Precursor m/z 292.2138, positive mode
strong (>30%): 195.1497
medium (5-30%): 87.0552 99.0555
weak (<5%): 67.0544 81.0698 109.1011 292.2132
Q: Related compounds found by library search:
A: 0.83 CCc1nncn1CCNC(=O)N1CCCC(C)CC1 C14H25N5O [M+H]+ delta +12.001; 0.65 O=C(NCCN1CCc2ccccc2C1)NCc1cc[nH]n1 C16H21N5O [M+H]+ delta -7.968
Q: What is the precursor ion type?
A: [M+H]+
Q: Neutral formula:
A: C15H25N5O
Q: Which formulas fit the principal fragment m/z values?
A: 195.1497 C11H19N2O+, 109.1011 C8H13+, 99.0555 C4H7N2O+, 87.0552 C3H7N2O+
Q: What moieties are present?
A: urea; pyrrolidine
Q: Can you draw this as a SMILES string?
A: CCc1nncn1CCNC(=O)N1CCC2CCCCC21
Q: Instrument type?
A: Bruker timsTOF Pro 2
Q: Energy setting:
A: stepped 20/40/60 eV
Q: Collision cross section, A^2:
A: 170.6
